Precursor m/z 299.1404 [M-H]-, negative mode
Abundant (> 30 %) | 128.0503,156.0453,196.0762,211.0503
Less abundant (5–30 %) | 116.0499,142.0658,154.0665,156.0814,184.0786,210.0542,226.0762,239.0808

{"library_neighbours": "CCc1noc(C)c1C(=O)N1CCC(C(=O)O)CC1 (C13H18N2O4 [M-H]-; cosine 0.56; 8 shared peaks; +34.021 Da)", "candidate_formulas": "C17H20N2O3 (+0.9 ppm), C10H26ClN4O2P (-1.7 ppm), C11H26Cl2N4O (-2.3 ppm); 33 CHNOPSFCl formulas within 10 ppm", "formula": "C17H20N2O3", "precursor_ion": "C17H19N2O3-", "groups": "ester, amide, methoxy, benzene ring, indole", "name": "methyl 2-[N-cyclopropyl-2-(1H-indol-3-yl)acetamido]propanoate", "smiles": "COC(=O)C(C)N(C(=O)Cc1c[nH]c2ccccc12)C1CC1", "instrument": "Bruker timsTOF Pro 2", "collision_energy": "40 eV", "ccs": "168.8"}
